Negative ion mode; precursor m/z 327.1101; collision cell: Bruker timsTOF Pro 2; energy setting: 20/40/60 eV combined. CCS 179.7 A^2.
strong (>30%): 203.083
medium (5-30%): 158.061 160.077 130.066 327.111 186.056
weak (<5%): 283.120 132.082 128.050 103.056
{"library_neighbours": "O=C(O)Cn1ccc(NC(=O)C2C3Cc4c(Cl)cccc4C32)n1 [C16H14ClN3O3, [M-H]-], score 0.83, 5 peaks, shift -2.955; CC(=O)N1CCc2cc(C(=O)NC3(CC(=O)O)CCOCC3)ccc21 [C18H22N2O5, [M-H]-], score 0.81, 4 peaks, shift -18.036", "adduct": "[M-H]-", "neutral_mass": "328.1172", "formula": "C16H16N4O4", "neutral_losses": "CO2 (carbon dioxide) to 283.120", "smiles": "CN1C(=O)CC(C(=O)Nc2ccn(CC(=O)O)n2)c2ccccc21"}
